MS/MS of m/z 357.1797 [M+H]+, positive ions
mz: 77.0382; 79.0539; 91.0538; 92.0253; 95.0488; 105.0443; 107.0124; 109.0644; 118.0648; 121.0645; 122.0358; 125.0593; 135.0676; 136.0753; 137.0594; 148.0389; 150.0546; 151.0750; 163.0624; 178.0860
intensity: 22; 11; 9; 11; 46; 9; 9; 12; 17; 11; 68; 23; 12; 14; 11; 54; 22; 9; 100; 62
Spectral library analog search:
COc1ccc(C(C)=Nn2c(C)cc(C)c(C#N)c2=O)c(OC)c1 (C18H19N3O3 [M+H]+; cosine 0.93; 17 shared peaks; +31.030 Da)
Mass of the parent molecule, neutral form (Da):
356.1736
Predicted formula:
C20H24N2O4
Main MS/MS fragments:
178.0860 C10H12NO2+; 163.0624 C9H9NO2+; 122.0358 C7H6O2+
Predicted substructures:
methoxy, benzene ring
Proposed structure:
COc1ccc(C(C)=NN=C(C)c2ccc(OC)cc2OC)c(OC)c1
Instrument:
Orbitrap ID-X
Energy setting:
60% (normalized)
